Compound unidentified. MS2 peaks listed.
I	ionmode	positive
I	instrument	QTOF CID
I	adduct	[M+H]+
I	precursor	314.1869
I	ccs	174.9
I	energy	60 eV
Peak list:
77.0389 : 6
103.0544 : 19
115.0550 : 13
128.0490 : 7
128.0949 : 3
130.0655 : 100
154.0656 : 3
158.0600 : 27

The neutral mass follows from [M+H]+ as 314.1869 - 1.0073 = 313.1796 Da.
Tolerance 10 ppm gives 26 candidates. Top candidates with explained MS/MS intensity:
C11H23N9S -0.3 ppm, 77%
C18H23N3O2 +1.9 ppm, 100%
C8H21F2N9O2 +3.2 ppm, 82%
C11H20FN9O +6.8 ppm, 79%
Of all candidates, C18H23N3O2 explains the product ions best (+1.9 ppm, RDBE 9).
Top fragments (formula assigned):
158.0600 C10H8NO+, loss of C8H16N2O
130.0655 C9H8N+, loss of C9H16N2O2
128.0490 C9H6N+, loss of C9H18N2O2
77.0389 C6H5+, loss of C12H19N3O2; phenyl
We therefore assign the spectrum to O=c1[nH]c2ccccc2cc1CN1CCC(N2CCOCC2)C1, a compound of formula C18H23N3O2.
